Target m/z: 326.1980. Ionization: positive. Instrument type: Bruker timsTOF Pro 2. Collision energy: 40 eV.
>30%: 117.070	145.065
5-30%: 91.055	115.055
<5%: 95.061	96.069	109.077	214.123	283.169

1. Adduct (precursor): [M+H]+
2. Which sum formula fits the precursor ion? C18H24N5O+
3. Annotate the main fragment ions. 145.065 C10H9O+, 117.070 C9H9+, 115.055 C9H7+, 91.055 C7H7+
4. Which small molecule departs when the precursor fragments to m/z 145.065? C8H15N5
5. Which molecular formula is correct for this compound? C18H23N5O
6. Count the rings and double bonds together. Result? 10
7. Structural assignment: C1(N(C)C)CN(C(=O)c2cccc3c2CCC3)CC1n1ccnn1
8. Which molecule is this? (3R,4S)-1-(2,3-dihydro-1H-indene-4-carbonyl)-N,N-dimethyl-4-(1H-1,2,3-triazol-1-yl)pyrrolidin-3-amine
